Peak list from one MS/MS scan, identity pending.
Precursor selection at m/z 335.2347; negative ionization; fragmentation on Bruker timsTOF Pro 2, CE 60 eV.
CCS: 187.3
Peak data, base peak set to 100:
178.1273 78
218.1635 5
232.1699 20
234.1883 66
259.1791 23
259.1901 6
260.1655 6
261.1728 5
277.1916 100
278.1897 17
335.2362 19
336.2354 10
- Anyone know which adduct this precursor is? [M-H]-
- Elemental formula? C19H32N2O3
- Which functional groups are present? amide, alcohol
- Report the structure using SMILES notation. CC(C)C(NC(=O)C12CC3CC(CC(C3)C1)C2)C(=O)NCCCO
